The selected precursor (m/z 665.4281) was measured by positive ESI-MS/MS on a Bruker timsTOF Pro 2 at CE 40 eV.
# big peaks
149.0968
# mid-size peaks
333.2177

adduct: [2M+H]+
formula: C19H28N2O3
precursor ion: C38H57N4O6+
smiles: COc1c(C)cc(CN(C)C(=O)C2CCN(C(C)=O)CC2)cc1C
name: 1-acetyl-N-[(4-methoxy-3,5-dimethylphenyl)methyl]-N-methylpiperidine-4-carboxamide
